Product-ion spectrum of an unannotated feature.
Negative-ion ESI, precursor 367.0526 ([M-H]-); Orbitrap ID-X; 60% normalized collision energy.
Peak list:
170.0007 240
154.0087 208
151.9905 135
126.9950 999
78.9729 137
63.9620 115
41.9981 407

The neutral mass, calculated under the [M-H]- assumption, is 367.0526 + 1.0073 = 368.0599 Da.
Formula: C16H17ClN2O4S, +0.3 ppm, RDBE 9 (one of 86 candidates at 5 ppm).
The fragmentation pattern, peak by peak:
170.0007 C7H5ClNO2-, loss of C9H11NO2S
151.9905 C7H3ClNO-, loss of C9H13NO3S
126.9950 C6H4ClO-, loss of C10H12N2O3S
78.9729 HNO2S-, loss of C16H15ClNO2
41.9981 CNO-, loss of C15H16ClNO3S; cyanate
Compound: COc1ccc(Cl)cc1C(=O)NCCc1ccc(S(N)(=O)=O)cc1; Formula: C16H17ClN2O4S
What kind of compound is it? Benzene and substituted derivatives / Benzenesulfonamides
